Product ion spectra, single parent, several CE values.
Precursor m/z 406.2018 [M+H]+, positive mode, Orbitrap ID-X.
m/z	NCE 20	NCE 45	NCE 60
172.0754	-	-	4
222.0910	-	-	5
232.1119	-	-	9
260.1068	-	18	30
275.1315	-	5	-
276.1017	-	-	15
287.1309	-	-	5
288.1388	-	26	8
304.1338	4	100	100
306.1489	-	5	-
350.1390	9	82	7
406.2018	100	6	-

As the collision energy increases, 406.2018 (C25H28NO4+) gives way to 304.1338 (C20H18NO2+) as the dominant ion.
Molecular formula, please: C25H27NO4
Can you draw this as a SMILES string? Cc1nc2ccccc2c(-c2ccc3c(c2)CCCO3)c1C(OC(C)(C)C)C(=O)O
